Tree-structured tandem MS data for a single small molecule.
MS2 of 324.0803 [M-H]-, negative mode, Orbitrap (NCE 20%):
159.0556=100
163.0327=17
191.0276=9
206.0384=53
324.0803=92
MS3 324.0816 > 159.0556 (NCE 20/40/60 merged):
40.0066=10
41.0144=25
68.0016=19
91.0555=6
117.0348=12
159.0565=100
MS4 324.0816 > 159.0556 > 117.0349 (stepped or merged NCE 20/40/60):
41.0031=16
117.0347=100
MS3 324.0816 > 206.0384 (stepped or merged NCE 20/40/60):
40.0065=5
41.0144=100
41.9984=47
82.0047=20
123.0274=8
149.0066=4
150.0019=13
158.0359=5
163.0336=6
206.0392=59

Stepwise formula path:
C17H14N3O2S- -(C8H6O)-> C9H8N3OS-
Question: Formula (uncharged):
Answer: C17H15N3O2S
Question: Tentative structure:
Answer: c1cccc(CC(=O)Nc2nnc(-c3ccccc3SC)o2)c1
